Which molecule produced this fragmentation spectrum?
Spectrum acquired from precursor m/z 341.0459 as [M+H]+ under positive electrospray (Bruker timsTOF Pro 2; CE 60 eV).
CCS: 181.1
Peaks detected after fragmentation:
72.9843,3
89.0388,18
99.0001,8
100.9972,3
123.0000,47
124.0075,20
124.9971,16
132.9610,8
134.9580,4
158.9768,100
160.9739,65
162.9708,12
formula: C15H14Cl2N2O3
smiles: COCC(=O)Nc1ccc(=O)n(Cc2ccc(Cl)c(Cl)c2)c1
name: N-{1-[(3,4-dichlorophenyl)methyl]-6-oxo-1,6-dihydropyridin-3-yl}-2-methoxyacetamide
